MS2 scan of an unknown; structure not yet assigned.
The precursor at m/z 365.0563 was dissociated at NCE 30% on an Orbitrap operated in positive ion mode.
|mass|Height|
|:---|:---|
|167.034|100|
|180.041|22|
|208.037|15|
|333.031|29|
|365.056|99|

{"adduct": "[M+Na]+", "neutral_mass": "342.0674", "precursor_ion": "C17H14N2NaO4S+", "formula": "C17H14N2O4S", "smiles": "c12ncccc1cccc2OCC(=O)Nc1ccsc1C(=O)OC"}
